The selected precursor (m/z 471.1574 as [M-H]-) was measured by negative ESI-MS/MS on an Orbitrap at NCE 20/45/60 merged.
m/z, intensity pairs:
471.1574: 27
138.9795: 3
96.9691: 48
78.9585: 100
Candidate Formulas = C17H30F6N2O2S2 (-1.3 ppm), C19H35Cl2N2O5P (-2.9 ppm), C22H30FO8P (-3.3 ppm), C24H28N2O6S (-4.5 ppm); 160 CHNOPSFCl formulas within 5 ppm
Formula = C22H30FO8P
Fragments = 138.9795 C2H4O5P-, 96.9691 H2O4P-, 78.9585 O3P-
Class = Lipids and lipid-like molecules > Steroids and steroid derivatives > Pregnane steroids
Smiles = C12CCC3=CC(=O)C=CC3(C)C1(F)C(O)CC1(C)C2CC(C)C1(O)C(=O)COP(=O)(O)O
